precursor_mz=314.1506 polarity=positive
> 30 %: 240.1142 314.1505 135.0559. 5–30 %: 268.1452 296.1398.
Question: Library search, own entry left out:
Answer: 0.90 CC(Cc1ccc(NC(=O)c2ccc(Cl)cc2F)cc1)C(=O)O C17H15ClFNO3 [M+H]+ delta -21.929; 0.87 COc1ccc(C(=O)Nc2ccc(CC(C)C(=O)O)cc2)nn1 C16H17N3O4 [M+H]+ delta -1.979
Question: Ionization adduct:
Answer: [M+H]+
Question: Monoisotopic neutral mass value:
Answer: 313.1426
Question: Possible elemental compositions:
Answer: C17H19N3O3 (+2.2 ppm), C14H23ClF3NO (+4.1 ppm), C13H23F3NO2P (+4.7 ppm), C9H24ClN7OS (-5.9 ppm); 35 CHNOPSFCl formulas within 10 ppm
Question: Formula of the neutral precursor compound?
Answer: C17H19N3O3
Question: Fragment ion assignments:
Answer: 296.1398 C17H18N3O2+, 268.1452 C16H18N3O+, 240.1142 C14H14N3O+, 135.0559 C7H7N2O+
Question: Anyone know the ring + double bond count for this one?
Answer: 10
Question: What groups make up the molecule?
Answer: carboxylic acid, amide, benzene ring, pyrazole
Question: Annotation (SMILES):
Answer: CC(Cc1ccc(NC(=O)c2cnn(C3CC3)c2)cc1)C(=O)O
Question: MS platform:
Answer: Bruker timsTOF Pro 2
Question: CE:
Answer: 20 eV
Question: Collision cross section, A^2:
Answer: 182.2
